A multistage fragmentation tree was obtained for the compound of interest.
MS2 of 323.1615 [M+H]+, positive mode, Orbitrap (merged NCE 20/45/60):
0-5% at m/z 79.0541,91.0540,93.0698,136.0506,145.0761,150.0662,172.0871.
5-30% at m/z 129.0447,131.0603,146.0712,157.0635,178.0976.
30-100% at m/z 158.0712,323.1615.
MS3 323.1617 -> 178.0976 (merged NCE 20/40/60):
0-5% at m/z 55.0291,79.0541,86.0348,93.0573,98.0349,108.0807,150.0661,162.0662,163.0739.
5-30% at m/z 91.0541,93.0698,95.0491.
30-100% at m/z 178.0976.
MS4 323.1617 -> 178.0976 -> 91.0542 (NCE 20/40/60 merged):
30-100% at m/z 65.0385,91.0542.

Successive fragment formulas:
C17H19N6O+ -(C8H7N3)-> C9H12N3O+ -(C2H5N3O)-> C7H7+
{"formula": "C17H18N6O", "name": "3-[3-cyclopropyl-1-(quinazolin-4-yl)pyrrolidin-2-yl]-4,5-dihydro-1H-1,2,4-triazol-5-one", "smiles": "O=c1[nH]nc(C2C(C3CC3)CCN2c2ncnc3ccccc23)[nH]1"}
